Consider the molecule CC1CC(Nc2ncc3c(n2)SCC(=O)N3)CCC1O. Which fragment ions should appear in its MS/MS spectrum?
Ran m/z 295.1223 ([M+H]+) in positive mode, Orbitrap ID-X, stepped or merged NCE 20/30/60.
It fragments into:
# STRONG
183.0336 [C6H7N4OS+], 295.1228 [C13H19N4O2S+], 95.0853 [C7H11+]
# MEDIUM
67.0540 [C5H7+], 155.0383 [C5H7N4S+], 55.0540 [C4H7+], 113.0165, 174.9848
# WEAK
93.0696 [C7H9+], 150.0533 [C6H6N4O+], 141.0225 [C4H5N4S+]
